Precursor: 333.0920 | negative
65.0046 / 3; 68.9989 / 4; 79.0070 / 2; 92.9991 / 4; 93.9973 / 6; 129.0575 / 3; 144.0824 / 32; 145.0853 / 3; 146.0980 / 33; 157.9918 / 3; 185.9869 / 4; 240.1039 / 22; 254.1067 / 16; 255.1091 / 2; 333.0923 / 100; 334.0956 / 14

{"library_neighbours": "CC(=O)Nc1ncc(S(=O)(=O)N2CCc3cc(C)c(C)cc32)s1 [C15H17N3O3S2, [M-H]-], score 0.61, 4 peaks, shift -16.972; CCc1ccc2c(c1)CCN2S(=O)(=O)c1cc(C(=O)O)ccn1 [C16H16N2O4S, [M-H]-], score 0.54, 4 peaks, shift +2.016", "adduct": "[M-H]-", "neutral_mass": "334.0987", "formula": "C16H18N2O4S", "fragments": "240.1039 C15H14NO2-, 185.9869 C6H4NO4S-, 157.9918 C5H4NO3S-, 146.0980 C10H12N-, 144.0824 C10H10N-, 93.9973 CH4NO2S-, 92.9991 C5HO2-", "smiles": "CCc1cccc2c1N(C(=O)c1coc(S(=O)(=O)NC)c1)CC2", "name": "4-(7-ethyl-2,3-dihydro-1H-indole-1-carbonyl)-N-methylfuran-2-sulfonamide", "instrument": "Bruker timsTOF Pro 2", "collision_energy": "stepped 20/40/60 eV", "ccs": "186.3"}
